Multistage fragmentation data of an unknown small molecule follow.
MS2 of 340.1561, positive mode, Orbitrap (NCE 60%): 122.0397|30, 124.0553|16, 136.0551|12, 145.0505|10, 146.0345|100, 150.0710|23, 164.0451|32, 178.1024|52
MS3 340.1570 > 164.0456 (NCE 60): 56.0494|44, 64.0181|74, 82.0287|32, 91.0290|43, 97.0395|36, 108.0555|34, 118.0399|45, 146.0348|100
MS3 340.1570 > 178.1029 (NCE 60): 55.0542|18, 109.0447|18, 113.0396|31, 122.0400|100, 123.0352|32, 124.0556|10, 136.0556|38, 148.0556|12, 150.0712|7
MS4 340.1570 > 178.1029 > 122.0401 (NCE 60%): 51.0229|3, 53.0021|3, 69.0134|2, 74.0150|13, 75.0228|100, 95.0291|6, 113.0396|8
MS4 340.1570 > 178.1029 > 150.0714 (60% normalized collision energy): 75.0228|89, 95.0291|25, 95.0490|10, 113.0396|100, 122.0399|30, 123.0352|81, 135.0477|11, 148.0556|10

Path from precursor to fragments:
C18H19FN5O+ -(C7H6N4O)-> C11H13FN+ -(C4H8)-> C7H5FN+
C18H19FN5O+ -(C7H6N4O)-> C11H13FN+ -(C2H4)-> C9H9FN+
1. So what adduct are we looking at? [M+H]+
2. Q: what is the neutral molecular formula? C18H18FN5O
3. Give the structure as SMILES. c1nn2cccnc2c1C(=O)NC1CCCN(c2ccccc2F)C1
